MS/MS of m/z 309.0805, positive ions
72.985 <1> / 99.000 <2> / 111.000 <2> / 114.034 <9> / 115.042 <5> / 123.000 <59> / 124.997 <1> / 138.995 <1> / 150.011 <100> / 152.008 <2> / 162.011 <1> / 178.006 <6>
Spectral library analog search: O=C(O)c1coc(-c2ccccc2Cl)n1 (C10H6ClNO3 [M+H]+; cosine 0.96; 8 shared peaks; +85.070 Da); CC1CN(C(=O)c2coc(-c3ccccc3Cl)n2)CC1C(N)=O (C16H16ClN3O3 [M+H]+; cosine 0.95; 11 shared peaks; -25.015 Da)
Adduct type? [M+H]+
Possible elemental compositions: C15H14ClFN2O2 (+1.4 ppm), C10H17ClF4N2S (-1.6 ppm), C8H17FO11 (-7.4 ppm); 66 CHNOPSFCl formulas within 10 ppm
Which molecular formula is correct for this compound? C15H14ClFN2O2
Assigned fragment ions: 178.006 C9H5ClNO+; 150.011 C8H5ClN+; 114.034 C8H4N+
Which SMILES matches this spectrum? O=C(c1coc(-c2ccccc2Cl)n1)N1CCCC(F)C1
MS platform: Bruker timsTOF Pro 2
Energy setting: 60 eV
CCS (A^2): 166.4
